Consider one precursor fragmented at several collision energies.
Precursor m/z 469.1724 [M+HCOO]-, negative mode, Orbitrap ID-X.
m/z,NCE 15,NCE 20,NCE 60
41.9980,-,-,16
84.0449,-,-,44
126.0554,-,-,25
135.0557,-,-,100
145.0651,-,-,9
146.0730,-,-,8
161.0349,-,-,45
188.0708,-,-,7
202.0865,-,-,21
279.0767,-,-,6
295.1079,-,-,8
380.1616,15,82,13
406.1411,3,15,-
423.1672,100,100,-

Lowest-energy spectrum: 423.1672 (C22H23N4O5-) on top. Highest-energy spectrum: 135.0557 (C7H7N2O-) on top.
FORMULA	C22H24N4O5
SMILES	c1ccc(C(=O)NC(N)=O)cc1NC(=O)C1CCC(=O)N(C)C1c1ccc(OC)cc1
